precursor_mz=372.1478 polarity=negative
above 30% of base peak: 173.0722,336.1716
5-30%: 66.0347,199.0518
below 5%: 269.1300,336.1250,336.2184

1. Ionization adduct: [M+Cl]-
2. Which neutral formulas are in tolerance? C10H21F2N9O2 (-0.7 ppm), C20H23N3O2 (-1.9 ppm), C11H25FN7O2P (-2.2 ppm), C13H20FN9O (+2.7 ppm), C15H26F3N3S (-4.6 ppm); 15 CHNOPSFCl formulas within 5 ppm
3. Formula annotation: C20H23N3O2
4. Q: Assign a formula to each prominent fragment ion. 336.1716 C20H22N3O2-; 269.1300 C16H17N2O2-; 199.0518 C11H7N2O2-; 173.0722 C10H9N2O-; 66.0347 C4H4N-
5. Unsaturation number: 11
6. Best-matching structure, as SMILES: Cc1cc(=O)[nH]c2cc(NC(=O)C(CC(C)C)n3cccc3)ccc12
7. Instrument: Orbitrap ID-X
8. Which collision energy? merged NCE 15/20/60
